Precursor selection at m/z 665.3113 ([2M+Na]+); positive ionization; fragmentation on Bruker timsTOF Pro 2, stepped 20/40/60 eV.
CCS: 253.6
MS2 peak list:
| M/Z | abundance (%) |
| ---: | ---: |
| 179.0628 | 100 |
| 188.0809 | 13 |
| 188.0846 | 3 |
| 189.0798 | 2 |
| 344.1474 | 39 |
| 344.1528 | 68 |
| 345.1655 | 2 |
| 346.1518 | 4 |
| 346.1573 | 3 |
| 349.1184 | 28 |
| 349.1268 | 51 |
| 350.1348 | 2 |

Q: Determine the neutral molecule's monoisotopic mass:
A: 321.1623
Q: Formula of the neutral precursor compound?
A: C15H23N5OS
Q: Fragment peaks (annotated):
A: 188.0809 C10H10N3O+
Q: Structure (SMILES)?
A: CCCc1cc(NC(=O)N(CC)CCc2nccs2)n(C)n1
